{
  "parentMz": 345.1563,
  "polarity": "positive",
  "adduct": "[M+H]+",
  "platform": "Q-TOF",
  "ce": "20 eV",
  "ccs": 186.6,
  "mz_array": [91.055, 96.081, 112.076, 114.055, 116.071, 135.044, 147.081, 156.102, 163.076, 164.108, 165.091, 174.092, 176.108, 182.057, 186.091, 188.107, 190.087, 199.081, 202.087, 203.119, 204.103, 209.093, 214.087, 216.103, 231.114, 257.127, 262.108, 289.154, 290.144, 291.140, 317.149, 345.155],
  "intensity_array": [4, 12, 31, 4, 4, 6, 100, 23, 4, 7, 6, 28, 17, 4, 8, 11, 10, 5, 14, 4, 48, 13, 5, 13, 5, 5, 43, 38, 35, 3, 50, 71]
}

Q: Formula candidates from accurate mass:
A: C10H20N10O2S (-0.3 ppm), C17H20N4O4 (+1.7 ppm), C9H25ClN8O2S (-5.7 ppm), C14H30Cl2N2OS (+10.0 ppm); 61 CHNOPSFCl formulas within 10 ppm
Q: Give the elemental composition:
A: C17H20N4O4
Q: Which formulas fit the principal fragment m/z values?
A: 190.087 C11H12NO2+; 174.092 C11H12NO+; 147.081 C10H11O+
Q: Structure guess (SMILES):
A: COc1ccc(C2(NC(=O)c3cn(C4COCC4O)nn3)CC2)cc1
